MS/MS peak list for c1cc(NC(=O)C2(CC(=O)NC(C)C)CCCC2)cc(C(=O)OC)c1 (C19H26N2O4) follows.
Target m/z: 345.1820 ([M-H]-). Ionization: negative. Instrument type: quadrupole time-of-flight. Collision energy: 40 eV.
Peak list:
[91.042, 37] [135.032, 66] [150.056, 100] [194.120, 3]
